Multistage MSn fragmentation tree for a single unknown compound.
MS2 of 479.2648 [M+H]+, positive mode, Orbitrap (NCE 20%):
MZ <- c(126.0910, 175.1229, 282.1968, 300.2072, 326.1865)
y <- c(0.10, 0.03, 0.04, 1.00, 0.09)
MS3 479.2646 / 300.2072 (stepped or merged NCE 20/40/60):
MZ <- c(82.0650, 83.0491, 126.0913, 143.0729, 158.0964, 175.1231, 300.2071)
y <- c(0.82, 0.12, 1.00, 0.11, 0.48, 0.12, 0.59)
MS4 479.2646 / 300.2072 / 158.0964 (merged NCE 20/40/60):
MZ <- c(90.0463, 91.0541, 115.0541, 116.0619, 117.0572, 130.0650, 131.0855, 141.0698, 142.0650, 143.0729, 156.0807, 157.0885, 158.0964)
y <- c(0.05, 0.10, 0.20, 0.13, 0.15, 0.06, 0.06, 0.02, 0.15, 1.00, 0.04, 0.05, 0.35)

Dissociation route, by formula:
C27H35N4O4+, minus C9H9NO3 gives C18H26N3O+, minus C7H14N2O gives C11H12N+
Anyone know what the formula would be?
C27H34N4O4
Please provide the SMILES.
COC(=O)c1c(C)[nH]c(C(=O)N2CCC(CC(=O)NCCc3c[nH]c4ccc(C)cc34)CC2)c1C
